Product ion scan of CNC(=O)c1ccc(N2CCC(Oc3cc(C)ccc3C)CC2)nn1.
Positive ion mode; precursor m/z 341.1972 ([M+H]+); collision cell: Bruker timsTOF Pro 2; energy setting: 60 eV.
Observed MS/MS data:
MODERATE (5-30%) | 162.103 [C9H12N3+]	107.061	93.045
INTENSE (above 30% of base peak) | 191.094 [C9H11N4O+]	179.093 [C8H11N4O+]	177.077 [C8H9N4O+]	165.078 [C7H9N4O+]	134.072 [C7H8N3+]	120.056 [C6H6N3+]	108.056 [C5H6N3+]	84.081 [C5H10N+]	79.029 [C4H3N2+]
